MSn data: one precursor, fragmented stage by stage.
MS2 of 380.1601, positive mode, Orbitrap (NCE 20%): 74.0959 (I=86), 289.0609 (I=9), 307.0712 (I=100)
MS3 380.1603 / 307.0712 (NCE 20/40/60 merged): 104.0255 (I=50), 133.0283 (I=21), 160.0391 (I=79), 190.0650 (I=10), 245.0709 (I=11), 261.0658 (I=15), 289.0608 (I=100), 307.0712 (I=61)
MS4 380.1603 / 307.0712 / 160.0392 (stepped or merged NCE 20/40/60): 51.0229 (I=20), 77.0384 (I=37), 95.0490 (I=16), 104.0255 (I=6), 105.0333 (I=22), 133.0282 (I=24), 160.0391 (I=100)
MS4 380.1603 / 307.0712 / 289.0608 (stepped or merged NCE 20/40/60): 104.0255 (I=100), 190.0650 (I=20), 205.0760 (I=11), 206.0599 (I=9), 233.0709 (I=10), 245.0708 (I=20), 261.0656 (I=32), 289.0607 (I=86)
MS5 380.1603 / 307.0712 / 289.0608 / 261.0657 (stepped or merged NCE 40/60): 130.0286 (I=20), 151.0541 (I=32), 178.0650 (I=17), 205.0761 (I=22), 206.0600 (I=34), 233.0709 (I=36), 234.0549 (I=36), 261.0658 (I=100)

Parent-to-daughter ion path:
C21H22N3O4+, minus C4H11N gives C17H11N2O4+, minus C8H5NO2 gives C9H6NO2+
C21H22N3O4+, minus C4H11N gives C17H11N2O4+, minus H2O gives C17H9N2O3+, minus CO gives C16H9N2O2+
Question: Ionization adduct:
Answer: [M+H]+
Question: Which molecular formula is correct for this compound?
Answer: C21H21N3O4
Question: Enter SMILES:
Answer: CCN(CC)C(=O)c1ccccc1NC(=O)CN1C(=O)c2ccccc2C1=O
